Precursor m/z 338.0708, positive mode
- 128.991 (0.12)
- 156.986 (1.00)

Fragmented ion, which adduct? [M+H]+
Which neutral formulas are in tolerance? C15H13ClFN3O3 (+1.7 ppm), C11H12ClN9S (+3.1 ppm), C8H15F3N3O6P (-4.5 ppm); 93 CHNOPSFCl formulas within 10 ppm
Best-fit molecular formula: C15H13ClFN3O3
Which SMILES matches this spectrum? O=C(c1cc(F)ccc1Cl)N1CCC(c2cc(=O)[nH]c(=O)[nH]2)C1
Instrument: Bruker timsTOF Pro 2
Which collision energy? 40 eV
CCS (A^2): 170.0
